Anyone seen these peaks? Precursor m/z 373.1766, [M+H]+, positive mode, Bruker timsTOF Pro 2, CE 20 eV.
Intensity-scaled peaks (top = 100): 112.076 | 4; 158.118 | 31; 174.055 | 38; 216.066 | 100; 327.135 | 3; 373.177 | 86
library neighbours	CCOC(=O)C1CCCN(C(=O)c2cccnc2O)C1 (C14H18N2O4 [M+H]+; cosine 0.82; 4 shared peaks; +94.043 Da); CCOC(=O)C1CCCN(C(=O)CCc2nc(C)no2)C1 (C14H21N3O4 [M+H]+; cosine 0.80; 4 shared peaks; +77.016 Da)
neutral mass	372.1685
formula	C20H24N2O5
precursor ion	C20H25N2O5+
fragments	216.066 C12H10NO3+; 174.055 C10H8NO2+; 158.118 C8H16NO2+; 112.076 C6H10NO+
smiles	CCOC(=O)C1CCCN(C(=O)CCN2C(=O)c3ccc(C)cc3C2=O)C1
name	ethyl 1-[3-(5-methyl-1,3-dioxo-2,3-dihydro-1H-isoindol-2-yl)propanoyl]piperidine-3-carboxylate
